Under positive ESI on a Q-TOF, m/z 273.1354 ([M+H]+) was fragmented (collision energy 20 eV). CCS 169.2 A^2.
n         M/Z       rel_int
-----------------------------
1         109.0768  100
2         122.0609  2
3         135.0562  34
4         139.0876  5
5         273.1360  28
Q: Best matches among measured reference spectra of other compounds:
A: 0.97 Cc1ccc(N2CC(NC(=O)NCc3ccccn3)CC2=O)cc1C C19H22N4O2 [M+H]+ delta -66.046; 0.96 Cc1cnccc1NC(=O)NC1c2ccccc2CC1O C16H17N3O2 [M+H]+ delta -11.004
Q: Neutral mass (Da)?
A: 272.1273
Q: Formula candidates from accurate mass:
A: C9H19F3N4S (-0.5 ppm), C8H22Cl2N6 (-0.6 ppm), C14H16N4O2 (+2.9 ppm); 19 CHNOPSFCl formulas within 10 ppm
Q: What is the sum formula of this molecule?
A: C14H16N4O2
Q: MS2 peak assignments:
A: 139.0876 C7H11N2O+, 135.0562 C7H7N2O+, 109.0768 C6H9N2+
Q: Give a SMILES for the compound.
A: c1(OC)ncccc1CNC(=O)Nc1ccncc1C
